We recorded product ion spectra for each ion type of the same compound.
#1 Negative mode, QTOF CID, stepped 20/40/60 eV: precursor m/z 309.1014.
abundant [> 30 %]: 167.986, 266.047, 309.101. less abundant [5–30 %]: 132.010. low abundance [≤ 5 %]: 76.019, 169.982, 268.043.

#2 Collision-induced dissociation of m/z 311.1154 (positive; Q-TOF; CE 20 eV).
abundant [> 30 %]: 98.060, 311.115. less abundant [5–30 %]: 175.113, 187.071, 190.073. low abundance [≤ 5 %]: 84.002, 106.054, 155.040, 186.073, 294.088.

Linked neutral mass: 310.1087 from 309.1014 as [M-H]-, 310.1081 from 311.1154 as [M+H]+
formula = C15H19ClN2O3
fragments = from the [M+H]+ precursor, 294.088 C15H17ClNO3+, 190.073 C10H10N2O2+, 98.060 C5H8NO+
smiles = CC(C)Oc1ccc(NC(=O)C2CCCC(=O)N2)c(Cl)c1
